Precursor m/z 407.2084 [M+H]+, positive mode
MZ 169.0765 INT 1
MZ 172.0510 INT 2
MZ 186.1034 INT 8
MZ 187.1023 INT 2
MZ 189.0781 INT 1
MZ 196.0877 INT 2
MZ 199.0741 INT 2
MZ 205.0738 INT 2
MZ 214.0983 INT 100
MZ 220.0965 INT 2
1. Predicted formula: C23H26N4O3
2. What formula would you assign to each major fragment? 214.0983 C12H12N3O+, 186.1034 C11H12N3+
3. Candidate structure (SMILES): COc1cc2c(cc1OC)CN(C(=O)c1cnn(-c3ccccn3)c1C(C)C)CC2
4. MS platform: Bruker timsTOF Pro 2
5. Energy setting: 40 eV
6. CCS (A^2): 204.1
